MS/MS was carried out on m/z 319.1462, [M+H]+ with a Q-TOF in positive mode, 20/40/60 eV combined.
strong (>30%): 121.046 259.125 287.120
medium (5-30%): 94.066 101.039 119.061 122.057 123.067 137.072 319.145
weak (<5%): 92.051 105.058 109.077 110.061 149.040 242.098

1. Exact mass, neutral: 318.1380
2. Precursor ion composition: C17H20FN2O3+
3. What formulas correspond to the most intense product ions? 287.120 C16H16FN2O2+; 259.125 C15H16FN2O+; 121.046 C8H6F+; 119.061 C7H7N2+; 101.039 C8H5+
4. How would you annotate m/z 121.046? C8H6F+
5. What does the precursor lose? CH4O (methanol) to 287.120
6. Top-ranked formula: C17H19FN2O3
7. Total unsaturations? 9
8. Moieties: amide, methoxy, benzene ring, pyridine, aryl fluoride
9. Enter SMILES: COC(C)(C(=O)NCc1cc(C)[nH]c(=O)c1)c1ccccc1F
